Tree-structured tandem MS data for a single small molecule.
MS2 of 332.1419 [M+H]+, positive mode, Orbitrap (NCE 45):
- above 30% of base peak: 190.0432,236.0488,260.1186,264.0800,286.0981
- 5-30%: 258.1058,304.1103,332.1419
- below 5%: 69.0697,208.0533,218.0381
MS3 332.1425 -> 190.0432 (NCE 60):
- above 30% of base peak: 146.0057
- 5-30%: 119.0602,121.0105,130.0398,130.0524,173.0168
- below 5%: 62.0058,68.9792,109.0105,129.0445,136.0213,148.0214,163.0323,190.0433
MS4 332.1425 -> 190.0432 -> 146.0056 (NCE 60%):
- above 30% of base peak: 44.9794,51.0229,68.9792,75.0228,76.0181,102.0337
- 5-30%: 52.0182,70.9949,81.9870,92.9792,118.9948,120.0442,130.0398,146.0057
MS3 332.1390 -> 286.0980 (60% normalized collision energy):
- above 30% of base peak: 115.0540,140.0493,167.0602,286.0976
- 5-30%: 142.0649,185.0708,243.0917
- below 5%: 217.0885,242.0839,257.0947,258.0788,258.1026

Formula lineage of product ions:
C17H22N3O2S+ -(C8H14O2)-> C9H8N3S+ -(CH4N2)-> C8H4NS+
formula	C17H21N3O2S
smiles	CCOC(=O)C1CCc2sc3ncnc(NC4CCCC4)c3c21
name	ethyl 4-(cyclopentylamino)-6,7-dihydro-5H-cyclopenta[4,5]thieno[2,3-d]pyrimidine-5-carboxylate
